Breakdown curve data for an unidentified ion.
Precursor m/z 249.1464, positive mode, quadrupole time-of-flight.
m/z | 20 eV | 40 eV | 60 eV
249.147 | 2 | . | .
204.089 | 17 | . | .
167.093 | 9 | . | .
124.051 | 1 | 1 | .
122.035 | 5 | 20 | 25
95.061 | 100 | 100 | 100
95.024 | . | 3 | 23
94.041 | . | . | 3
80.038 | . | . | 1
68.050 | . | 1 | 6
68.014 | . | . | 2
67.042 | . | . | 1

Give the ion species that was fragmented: [M+H]+. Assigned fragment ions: 204.089 C9H10N5O+; 122.035 C5H4N3O+; 95.061 C5H7N2+; 95.024 C4H3N2O+. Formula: C11H16N6O. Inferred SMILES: CN(C)C(=O)c1cn[nH]c1NCc1ccnn1C.
